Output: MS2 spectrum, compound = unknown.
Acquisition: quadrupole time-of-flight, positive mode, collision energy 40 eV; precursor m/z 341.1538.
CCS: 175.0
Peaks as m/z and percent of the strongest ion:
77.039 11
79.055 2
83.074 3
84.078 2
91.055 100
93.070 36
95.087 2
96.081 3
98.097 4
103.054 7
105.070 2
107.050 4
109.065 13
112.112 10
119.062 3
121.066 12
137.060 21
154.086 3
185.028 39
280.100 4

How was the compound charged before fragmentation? [M+H]+
Formula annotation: C16H24N2O4S
What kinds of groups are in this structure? amide; methoxy; sulfonamide; benzene ring
In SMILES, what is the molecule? C1(CC(N)=O)CCCN(S(=O)(=O)c2cc(C)ccc2OC)CC1
